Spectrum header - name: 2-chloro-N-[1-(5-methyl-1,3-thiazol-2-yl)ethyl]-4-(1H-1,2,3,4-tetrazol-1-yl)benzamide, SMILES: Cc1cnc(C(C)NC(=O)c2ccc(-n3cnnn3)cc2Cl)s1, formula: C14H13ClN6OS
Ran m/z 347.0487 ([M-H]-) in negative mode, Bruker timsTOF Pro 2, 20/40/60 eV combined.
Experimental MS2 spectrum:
strong (>30%): 115.0296 179.0128
medium (5-30%): 98.0080 151.0076 167.0276 347.0488
weak (<5%): 149.9991 176.0017
